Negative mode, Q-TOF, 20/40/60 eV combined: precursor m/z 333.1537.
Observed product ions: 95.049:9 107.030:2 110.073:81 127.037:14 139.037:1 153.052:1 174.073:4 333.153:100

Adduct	[M-H]-
Formula	C17H20F2N4O
Smiles	Cc1cn(C)nc1NC(=O)N1CCCC(c2ccc(F)c(F)c2)C1
